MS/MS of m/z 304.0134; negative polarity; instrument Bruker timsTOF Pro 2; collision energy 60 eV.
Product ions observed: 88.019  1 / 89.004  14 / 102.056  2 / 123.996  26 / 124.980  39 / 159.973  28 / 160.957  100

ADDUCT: [M-H]-
NEUTRAL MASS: 305.0222
PRECURSOR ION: C12H12Cl2NO4-
FRAGMENTS: 160.957 C6H3Cl2O-; 124.980 C6H2ClO-; 89.004 C6HO-
FORMULA: C12H13Cl2NO4
RDBE: 6
GROUPS: carboxylic acid, amide, benzene ring, aryl chloride
NAME: 3-[2-(2,4-dichlorophenoxy)acetamido]butanoic acid
SMILES: CC(CC(=O)O)NC(=O)COc1ccc(Cl)cc1Cl
